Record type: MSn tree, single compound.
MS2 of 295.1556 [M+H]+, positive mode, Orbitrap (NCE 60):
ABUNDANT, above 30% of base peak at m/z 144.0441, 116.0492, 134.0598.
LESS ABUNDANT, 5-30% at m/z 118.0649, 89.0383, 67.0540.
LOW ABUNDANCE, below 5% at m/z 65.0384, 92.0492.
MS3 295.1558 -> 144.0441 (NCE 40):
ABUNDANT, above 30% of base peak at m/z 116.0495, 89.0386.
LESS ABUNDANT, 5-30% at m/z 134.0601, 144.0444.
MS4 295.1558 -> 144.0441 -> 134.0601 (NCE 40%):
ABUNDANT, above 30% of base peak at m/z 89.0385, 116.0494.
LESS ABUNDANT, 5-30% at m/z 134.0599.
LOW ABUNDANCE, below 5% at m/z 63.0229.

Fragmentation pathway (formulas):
C17H19N4O+ -(C8H13N3)-> C9H6NO+
1. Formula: C17H18N4O
2. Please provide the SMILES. O=C(NC1CC(Cn2cccn2)C1)c1cc2ccccn2c1
